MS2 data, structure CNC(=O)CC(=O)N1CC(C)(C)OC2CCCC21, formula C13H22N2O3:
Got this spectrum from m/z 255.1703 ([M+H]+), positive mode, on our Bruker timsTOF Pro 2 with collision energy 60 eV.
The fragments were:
(67.054,53) = C5H7+
(72.081,42) = C4H10N+
(82.066,100) = C5H8N+
(84.082,33) = C5H10N+
(85.065,68) = C5H9O+
(94.065,59) = C6H8N+
(96.081,31) = C6H10N+
(138.128,45) = C9H16N+
CCS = 158.4
